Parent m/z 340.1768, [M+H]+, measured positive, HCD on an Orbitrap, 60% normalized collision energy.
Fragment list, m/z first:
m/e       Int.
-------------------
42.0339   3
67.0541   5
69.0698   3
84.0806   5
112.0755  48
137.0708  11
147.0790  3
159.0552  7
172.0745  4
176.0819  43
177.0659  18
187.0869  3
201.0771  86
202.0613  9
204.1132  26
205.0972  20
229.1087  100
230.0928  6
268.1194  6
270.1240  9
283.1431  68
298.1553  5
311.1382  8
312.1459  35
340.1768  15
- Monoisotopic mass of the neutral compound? 339.1695
- Molecular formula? C18H21N5O2
- Parent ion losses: C2H4 (ethylene) to 312.1459
- Assigned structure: CCOc1ccc2nc(Nc3nc(=O)c(CC)c(C)[nH]3)nc(C)c2c1
